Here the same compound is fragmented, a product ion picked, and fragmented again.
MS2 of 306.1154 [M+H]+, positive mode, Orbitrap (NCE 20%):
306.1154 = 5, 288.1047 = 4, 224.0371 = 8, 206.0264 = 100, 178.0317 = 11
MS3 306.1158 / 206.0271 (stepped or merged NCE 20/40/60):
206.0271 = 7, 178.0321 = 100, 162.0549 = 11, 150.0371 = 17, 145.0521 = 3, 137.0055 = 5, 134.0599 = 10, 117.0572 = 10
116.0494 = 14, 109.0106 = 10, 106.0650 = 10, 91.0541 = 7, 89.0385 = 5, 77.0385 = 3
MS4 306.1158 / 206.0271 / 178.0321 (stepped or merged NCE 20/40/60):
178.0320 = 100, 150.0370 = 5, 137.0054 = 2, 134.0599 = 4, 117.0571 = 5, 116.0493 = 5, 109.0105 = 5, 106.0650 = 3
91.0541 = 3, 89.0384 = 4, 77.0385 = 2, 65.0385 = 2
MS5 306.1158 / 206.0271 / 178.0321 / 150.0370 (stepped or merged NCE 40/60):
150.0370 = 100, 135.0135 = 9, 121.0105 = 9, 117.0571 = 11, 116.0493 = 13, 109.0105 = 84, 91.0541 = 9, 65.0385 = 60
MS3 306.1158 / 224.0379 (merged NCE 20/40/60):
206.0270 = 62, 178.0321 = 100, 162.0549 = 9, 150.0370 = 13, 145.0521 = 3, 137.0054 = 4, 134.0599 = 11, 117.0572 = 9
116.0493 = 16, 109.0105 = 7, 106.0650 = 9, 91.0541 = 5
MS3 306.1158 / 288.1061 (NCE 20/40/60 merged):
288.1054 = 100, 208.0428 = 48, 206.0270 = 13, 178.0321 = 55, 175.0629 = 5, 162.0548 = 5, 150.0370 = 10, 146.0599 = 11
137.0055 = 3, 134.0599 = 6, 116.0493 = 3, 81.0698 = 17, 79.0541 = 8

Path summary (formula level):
C16H20NO3S+, minus C6H12O gives C10H8NO2S+, minus CO gives C9H8NOS+, minus CO gives C8H8NS+
C16H20NO3S+, minus C6H10 gives C10H10NO3S+
C16H20NO3S+, minus H2O gives C16H18NO2S+
formula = C16H19NO3S
smiles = Cn1c(=O)c([S+]([O-])C2CCCCC2)c(O)c2ccccc21
name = 3-(cyclohexylsulfinyl)-4-hydroxy-1-methyl-2(1H)-quinolinone
